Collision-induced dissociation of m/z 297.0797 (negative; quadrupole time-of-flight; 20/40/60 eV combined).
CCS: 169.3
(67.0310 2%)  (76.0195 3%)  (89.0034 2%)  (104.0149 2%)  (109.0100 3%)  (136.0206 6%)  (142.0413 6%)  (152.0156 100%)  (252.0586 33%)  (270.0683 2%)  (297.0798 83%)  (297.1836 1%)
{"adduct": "[M-H]-", "candidate_formulas": "C15H11FN4O2 (+1.3 ppm), C14H18O5S (-1.7 ppm), C11H20Cl2N2O3 (+6.3 ppm), C8H16F2N6S2 (+8.0 ppm); 43 CHNOPSFCl formulas within 10 ppm", "formula": "C15H11FN4O2", "fragments": "152.0156 C7H3FNO2-; 142.0413 C8H4N3-; 136.0206 C7H3FNO-", "name": "N-(5-fluoro-2-hydroxyphenyl)-4-(1H-pyrazol-1-yl)pyridine-2-carboxamide", "smiles": "O=C(Nc1cc(F)ccc1O)c1cc(-n2cccn2)ccn1"}
